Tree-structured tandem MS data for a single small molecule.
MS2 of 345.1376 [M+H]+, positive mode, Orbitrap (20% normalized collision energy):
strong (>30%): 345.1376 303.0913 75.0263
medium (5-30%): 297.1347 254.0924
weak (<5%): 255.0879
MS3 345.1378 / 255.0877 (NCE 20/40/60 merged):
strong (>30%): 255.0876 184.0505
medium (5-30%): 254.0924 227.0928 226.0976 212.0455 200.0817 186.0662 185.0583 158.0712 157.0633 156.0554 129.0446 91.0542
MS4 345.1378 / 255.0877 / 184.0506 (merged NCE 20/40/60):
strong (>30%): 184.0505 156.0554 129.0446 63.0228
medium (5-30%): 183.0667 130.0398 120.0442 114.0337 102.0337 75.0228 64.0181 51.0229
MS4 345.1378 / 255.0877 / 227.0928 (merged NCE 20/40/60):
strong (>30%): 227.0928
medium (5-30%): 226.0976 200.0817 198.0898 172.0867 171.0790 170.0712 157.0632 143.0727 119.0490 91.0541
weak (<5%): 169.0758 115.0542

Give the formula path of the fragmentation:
C17H21N4O2S+, minus C4H10S gives C13H11N4O2+, minus C3H5NO gives C10H6N3O+
C17H21N4O2S+, minus C4H10S gives C13H11N4O2+, minus CO gives C12H11N4O+
- What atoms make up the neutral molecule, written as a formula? C17H20N4O2S
- Identify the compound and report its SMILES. CSCCNC(=O)c1cc(-c2ccco2)nc2c1cnn2C(C)C
